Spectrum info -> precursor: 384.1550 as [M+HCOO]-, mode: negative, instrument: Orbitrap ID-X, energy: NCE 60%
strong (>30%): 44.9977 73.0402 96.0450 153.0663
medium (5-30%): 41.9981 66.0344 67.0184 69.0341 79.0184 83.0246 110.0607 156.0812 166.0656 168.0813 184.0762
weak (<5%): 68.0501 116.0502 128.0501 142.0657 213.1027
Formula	C19H21N3O3
Precursor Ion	C20H22N3O5-
Fragments	153.0663 C7H9N2O2-; 96.0450 C5H6NO-; 73.0402 C2H5N2O-
Smiles	O=C(CCCc1c[nH]c2ccccc12)NCC(=O)NCc1ccco1
Name	N-({[(furan-2-yl)methyl]carbamoyl}methyl)-4-(1H-indol-3-yl)butanamide
